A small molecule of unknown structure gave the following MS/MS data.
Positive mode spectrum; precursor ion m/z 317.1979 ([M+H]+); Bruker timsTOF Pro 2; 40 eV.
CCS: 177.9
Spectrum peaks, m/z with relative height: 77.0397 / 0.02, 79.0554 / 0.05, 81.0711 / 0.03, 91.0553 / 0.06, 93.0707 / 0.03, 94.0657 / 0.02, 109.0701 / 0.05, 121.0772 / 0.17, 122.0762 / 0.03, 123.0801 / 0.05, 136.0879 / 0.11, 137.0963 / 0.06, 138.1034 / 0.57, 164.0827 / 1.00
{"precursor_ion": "C17H25N4O2+", "formula": "C17H24N4O2", "rdbe": "8", "smiles": "CN(C)c1ccc(NC(=O)NC2C3CCOC3C23CCC3)nc1"}
